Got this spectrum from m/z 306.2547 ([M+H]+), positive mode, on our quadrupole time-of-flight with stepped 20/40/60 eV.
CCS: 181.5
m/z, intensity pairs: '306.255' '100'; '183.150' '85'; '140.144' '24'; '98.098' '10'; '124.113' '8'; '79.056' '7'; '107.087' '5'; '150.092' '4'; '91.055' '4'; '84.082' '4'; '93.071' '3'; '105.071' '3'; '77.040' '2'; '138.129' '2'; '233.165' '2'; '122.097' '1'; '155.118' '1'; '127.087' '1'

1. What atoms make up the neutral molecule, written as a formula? C18H31N3O
2. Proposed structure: CCCCN1CCC(NC(=O)N2CC3CC=CCC3C2)CC1
